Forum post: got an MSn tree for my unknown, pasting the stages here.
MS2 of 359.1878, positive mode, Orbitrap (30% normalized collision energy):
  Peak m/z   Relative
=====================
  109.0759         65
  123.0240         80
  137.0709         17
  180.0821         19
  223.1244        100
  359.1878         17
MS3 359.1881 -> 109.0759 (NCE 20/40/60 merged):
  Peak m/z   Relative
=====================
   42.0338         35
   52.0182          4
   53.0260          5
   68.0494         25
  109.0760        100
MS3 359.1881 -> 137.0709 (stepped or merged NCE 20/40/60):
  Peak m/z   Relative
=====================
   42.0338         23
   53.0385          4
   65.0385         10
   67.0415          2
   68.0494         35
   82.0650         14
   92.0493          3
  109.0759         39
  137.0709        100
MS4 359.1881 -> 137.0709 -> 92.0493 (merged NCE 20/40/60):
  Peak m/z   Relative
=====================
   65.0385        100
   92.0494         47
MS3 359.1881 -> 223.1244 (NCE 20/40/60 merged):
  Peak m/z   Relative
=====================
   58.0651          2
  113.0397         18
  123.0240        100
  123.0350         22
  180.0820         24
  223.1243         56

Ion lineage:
C19H24FN4O2+ -(C13H15FN2O2)-> C6H9N2+
C19H24FN4O2+ -(C12H15FN2O)-> C7H9N2O+ -(CH3NO)-> C6H6N+
C19H24FN4O2+ -(C7H8N2O)-> C12H16FN2O+
Adduct: [M+H]+
Formula: C19H23FN4O2
Smiles: O=C(c1ccc(F)cc1)N1CCCN(C(=O)Cc2c(C)n[nH]c2C)CC1
